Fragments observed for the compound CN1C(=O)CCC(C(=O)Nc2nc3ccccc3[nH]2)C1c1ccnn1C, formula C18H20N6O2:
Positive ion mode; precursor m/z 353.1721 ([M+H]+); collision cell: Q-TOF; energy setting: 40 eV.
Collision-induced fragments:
Tall (>30%): m/z 160.0510
Medium (5-30%): m/z 121.0762, 134.0716, 135.0917, 147.0557, 161.0710, 163.0868, 188.0822, 189.0660, 194.1289, 230.0920
Short (<5%): m/z 124.0870
